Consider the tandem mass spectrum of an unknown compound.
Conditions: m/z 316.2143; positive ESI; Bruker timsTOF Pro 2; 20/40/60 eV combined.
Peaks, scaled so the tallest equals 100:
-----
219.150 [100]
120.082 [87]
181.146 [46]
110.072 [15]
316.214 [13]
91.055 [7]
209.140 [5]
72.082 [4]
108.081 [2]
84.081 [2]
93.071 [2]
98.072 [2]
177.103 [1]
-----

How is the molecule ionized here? [M+H]+. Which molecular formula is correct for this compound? C17H25N5O. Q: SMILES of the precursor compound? CCCN(CC(=O)Nc1ccccc1C)Cc1nnc(C)n1C.
